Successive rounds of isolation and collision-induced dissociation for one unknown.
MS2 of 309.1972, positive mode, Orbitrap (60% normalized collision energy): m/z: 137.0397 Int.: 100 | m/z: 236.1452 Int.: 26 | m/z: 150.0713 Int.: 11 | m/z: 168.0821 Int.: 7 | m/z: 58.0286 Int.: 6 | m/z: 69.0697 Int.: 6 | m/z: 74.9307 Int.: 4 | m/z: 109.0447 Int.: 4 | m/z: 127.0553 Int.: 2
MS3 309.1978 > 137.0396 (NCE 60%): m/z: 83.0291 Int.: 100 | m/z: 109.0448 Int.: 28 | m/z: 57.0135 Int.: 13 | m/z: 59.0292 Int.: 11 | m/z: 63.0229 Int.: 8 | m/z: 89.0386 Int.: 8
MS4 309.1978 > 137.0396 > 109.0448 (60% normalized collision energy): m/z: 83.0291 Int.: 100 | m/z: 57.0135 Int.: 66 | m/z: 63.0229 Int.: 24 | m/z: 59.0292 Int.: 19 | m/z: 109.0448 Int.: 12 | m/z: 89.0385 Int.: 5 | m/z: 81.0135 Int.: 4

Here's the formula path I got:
C17H26FN2O2+ -(C9H20N2O)-> C8H6FO+ -(CO)-> C7H6F+
adduct: [M+H]+
formula: C17H25FN2O2
smiles: Cc1cc(C(=O)N(C)C(CN2CC(O)C2)C(C)C)ccc1F
name: CCR2 antagonist 3
